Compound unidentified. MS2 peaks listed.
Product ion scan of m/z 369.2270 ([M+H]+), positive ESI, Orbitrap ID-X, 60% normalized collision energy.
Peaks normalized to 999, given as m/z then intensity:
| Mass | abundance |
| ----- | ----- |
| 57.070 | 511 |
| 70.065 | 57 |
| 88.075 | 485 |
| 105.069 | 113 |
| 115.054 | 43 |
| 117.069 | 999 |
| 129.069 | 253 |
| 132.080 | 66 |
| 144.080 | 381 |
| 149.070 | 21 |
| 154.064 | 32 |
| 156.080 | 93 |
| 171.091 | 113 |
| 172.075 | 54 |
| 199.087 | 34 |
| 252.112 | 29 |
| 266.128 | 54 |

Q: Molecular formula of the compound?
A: C21H28N4O2
Q: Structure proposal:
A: o1c(C(C)(C)C)nc(C#N)c1NCC(c1ccc(C)cc1)N1CCOCC1
